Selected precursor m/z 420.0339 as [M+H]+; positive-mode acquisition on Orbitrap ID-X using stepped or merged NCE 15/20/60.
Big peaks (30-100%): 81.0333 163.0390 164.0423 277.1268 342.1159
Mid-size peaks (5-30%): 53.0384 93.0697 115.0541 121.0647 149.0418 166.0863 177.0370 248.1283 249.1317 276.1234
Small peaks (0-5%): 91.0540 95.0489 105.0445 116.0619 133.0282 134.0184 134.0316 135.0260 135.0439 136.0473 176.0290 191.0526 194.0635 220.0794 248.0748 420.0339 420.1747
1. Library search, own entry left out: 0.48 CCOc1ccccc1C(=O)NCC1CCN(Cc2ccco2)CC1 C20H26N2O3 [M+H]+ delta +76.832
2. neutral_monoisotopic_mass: 419.0264
3. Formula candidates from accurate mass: C16H18ClNO6S2 (+0.5 ppm), C24H12Cl2FNO (-3.3 ppm), C11H19Cl2F4N3OS2 (-3.9 ppm), C12H17ClF2N3O5PS (-4.0 ppm), C15H7F2N7O4S (+4.3 ppm); 136 CHNOPSFCl formulas within 5 ppm
4. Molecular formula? C16H18ClNO6S2
5. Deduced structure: COc1ccc(S(=O)(=O)N2CCC(S(=O)(=O)Cc3ccco3)C2)cc1Cl
